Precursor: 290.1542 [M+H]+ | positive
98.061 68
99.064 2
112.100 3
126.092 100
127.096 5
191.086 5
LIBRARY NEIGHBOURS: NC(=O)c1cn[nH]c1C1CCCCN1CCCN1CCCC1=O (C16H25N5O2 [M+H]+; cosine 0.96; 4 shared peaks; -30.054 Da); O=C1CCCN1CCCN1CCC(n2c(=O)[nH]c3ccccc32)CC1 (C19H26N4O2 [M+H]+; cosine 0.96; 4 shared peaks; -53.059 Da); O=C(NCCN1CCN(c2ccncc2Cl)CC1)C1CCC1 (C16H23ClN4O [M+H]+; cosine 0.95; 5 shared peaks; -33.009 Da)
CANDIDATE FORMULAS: C12H23N3O3S (+3.2 ppm), C13H16FN7 (+6.2 ppm), C12H23F4NS (-6.3 ppm), C14H24ClNO3 (+8.5 ppm), C7H21F2N7OS (-9.4 ppm); 18 CHNOPSFCl formulas within 10 ppm
FORMULA: C12H23N3O3S
GROUPS: amide; tertiary amine; sulfonamide; piperazine
SMILES: CS(=O)(=O)N1CCN(CCNC(=O)C2CCC2)CC1
NAME: N-[2-(4-methanesulfonylpiperazin-1-yl)ethyl]cyclobutanecarboxamide
INSTRUMENT: Bruker timsTOF Pro 2
COLLISION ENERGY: 40 eV
CCS: 168.1
